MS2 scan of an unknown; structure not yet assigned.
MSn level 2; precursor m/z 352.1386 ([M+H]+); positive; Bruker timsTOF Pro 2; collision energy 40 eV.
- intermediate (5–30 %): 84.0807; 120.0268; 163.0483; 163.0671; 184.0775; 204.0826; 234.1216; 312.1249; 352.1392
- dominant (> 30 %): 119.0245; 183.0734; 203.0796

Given [M+H]+, one obtains M = 352.1386 - 1.0073 = 351.1313 Da.
Q: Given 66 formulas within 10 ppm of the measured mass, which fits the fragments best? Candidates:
C13H17F4N5O2 -1.5 ppm, 93%
C16H16F3N5O +1.8 ppm, 97%
C12H18N9O2P -2.2 ppm, 97%
C14H21F3N3O2P -2.9 ppm, 96%
C12H23FN5O2PS +5.4 ppm, 93%
The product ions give C16H16F3N5O and C12H18N9O2P the same support; formula: C16H16F3N5O (+1.8 ppm, RDBE 10).
Can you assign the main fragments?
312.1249 C16H15FN5O+, loss of F2H2
234.1216 C10H15F3N3+, loss of C6H2N2O
203.0796 C9H10F3N2+, loss of C7H7N3O
183.0734 C9H9F2N2+, loss of C7H8FN3O
163.0483 C6H6F3N2+, loss of C10H11N3O
119.0245 C6H3N2O+, loss of C10H14F3N3
84.0807 C5H10N+, loss of C11H7F3N4O
Portions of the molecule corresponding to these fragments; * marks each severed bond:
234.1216 *N(C)CC1CCc2nc(C(F)(F)F)cn2C1
203.0796 *CC1CCc2nc(C(F)(F)F)cn2C1
119.0245 *C(=O)c1c[nH]c(C#N)c1
ID: [nH]1cc(C(=O)N(C)CC2CCc3nc(C(F)(F)F)cn3C2)cc1C#N  FORMULA: C16H16F3N5O
